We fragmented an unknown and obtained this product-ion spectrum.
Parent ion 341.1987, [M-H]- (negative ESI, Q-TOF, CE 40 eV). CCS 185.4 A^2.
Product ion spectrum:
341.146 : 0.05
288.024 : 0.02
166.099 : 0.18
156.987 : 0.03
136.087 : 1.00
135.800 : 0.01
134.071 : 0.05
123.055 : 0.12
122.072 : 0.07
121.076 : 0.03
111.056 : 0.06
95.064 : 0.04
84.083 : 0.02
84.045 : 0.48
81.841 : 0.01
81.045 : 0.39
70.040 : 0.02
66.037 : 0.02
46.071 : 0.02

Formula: C19H26N4O2
Smiles: Cc1cc(C)c(CNC(=O)N2CCOC(c3ccnn3C)C2)c(C)c1
